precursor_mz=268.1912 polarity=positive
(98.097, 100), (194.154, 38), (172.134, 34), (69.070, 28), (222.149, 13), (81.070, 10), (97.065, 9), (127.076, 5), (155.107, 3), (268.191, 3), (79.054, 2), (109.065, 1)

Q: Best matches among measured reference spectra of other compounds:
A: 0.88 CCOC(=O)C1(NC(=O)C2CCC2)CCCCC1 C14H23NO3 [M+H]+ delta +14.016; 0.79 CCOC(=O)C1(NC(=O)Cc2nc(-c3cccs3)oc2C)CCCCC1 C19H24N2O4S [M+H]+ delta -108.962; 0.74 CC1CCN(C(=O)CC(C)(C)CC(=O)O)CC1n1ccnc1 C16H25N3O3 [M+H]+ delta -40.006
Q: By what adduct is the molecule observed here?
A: [M+H]+
Q: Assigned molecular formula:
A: C15H25NO3
Q: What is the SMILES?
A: CCOC(=O)C1(NC(=O)C2CCCC2)CCCCC1
Q: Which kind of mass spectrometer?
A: Bruker timsTOF Pro 2
Q: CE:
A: stepped 20/40/60 eV
Q: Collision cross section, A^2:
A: 162.7
